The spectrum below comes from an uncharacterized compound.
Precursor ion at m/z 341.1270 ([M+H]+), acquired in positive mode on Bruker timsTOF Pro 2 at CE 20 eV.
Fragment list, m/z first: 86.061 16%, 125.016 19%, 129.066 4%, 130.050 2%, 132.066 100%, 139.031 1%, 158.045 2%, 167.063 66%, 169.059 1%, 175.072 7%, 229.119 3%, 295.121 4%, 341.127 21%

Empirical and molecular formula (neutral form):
C16H21ClN2O4
Q: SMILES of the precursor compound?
CC(C)C(NC(=O)N1CCOC(C(=O)O)C1)c1ccc(Cl)cc1
